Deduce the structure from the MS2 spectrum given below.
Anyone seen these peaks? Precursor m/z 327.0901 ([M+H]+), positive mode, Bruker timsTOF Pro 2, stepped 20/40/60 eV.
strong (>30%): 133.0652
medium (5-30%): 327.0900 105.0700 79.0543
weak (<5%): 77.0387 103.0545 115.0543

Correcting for [M+H]+, the parent compound comes out at 327.0901 - 1.0073 = 326.0828 Da.
There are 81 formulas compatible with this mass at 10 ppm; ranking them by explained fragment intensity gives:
C15H18O6S +1.3 ppm, 100%
C18H15ClN2O2 +1.9 ppm, 100%
C14H8F2N8 -3.6 ppm, 100%
C17H20Cl2O2 -3.7 ppm, 100%
Coverage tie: C18H15ClN2O2 and C15H18O6S. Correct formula C18H15ClN2O2, mass error +1.9 ppm, RDBE 12.
Explained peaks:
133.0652 C9H9O+, loss of C9H7ClN2O
105.0700 C8H9+, loss of C10H7ClN2O2
103.0545 C8H7+, loss of C10H9ClN2O2
79.0543 C6H7+, loss of C12H9ClN2O2
77.0387 C6H5+, loss of C12H11ClN2O2; phenyl
Assigned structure O=c1[nH]c(CCc2ccc3c(c2)CCO3)nc2ccc(Cl)cc12; molecular formula C18H15ClN2O2.
